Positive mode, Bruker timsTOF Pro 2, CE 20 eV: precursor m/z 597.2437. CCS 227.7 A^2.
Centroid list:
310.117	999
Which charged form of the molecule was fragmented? [2M+Na]+. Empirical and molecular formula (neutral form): C15H17N3O3. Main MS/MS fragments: 310.117 C15H17N3NaO3+.
